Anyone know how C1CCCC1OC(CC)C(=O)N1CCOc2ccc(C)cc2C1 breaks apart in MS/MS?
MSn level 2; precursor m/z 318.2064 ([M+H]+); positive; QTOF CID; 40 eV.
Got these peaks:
72.0453[4.3];
112.0764[31.1];
119.0861[5.0];
121.0653[9.7];
130.0867[100.0];
135.0812[4.0];
147.0813[10.7];
164.1077[17.7]
